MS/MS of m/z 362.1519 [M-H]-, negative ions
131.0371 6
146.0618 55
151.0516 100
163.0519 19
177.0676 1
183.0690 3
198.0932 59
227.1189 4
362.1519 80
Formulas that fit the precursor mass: C21H21N3O3 (+2.4 ppm), C21H21F4N (-5.1 ppm), C16H27FNO5P (-5.3 ppm); 69 CHNOPSFCl formulas within 10 ppm
So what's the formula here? C21H21N3O3
Identify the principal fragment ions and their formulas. 198.0932 C13H12NO-; 151.0516 C7H7N2O2-; 146.0618 C9H8NO-
Mass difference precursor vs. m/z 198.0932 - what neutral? C8H8N2O2
Putative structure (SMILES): COc1ccc2[nH]cc(C3=CCN(C(=O)c4ccc(C)[nH]c4=O)CC3)c2c1
MS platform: Bruker timsTOF Pro 2
Collision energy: 20 eV
CCS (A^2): 190.1
